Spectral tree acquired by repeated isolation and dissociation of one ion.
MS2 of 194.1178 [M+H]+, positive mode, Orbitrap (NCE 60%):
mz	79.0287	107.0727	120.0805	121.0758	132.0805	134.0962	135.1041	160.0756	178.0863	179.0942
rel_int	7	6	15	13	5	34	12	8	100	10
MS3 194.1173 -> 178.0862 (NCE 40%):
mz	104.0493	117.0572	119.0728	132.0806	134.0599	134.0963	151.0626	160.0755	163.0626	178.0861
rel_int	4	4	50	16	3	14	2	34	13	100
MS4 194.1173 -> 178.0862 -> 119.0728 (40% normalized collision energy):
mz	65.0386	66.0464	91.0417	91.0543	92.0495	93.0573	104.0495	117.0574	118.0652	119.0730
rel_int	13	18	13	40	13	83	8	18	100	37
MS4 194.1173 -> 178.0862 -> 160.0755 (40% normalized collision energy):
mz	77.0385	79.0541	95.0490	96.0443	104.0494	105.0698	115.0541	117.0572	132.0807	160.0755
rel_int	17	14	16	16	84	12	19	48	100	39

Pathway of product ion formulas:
C11H16NO2+ -(CH4)-> C10H12NO2+ -(C2H3O2)-> C8H9N+
C11H16NO2+ -(CH4)-> C10H12NO2+ -(H2O)-> C10H10NO+
FORMULA: C11H15NO2
SMILES: c1(C(=O)O)ccc(C(C)C)nc1CC
